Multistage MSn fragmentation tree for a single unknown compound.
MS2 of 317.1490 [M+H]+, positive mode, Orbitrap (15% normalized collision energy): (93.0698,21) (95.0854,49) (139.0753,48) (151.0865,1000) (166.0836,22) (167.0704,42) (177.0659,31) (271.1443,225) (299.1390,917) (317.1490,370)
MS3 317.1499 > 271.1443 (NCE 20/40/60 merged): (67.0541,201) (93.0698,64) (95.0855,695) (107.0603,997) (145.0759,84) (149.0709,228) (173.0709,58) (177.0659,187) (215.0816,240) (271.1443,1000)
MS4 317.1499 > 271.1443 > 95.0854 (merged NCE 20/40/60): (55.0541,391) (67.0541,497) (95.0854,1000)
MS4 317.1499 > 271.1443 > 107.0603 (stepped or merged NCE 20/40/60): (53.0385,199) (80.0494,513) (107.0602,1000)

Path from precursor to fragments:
C17H21N2O4+ -(CH2O2)-> C16H19N2O2+ -(C9H8N2O2)-> C7H11+
C17H21N2O4+ -(CH2O2)-> C16H19N2O2+ -(C10H12O2)-> C6H7N2+
- What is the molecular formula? C17H20N2O4
- Proposed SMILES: CC(=O)Nc1ccc(NC(=O)C2CC(C)=CCC2C(=O)O)cc1
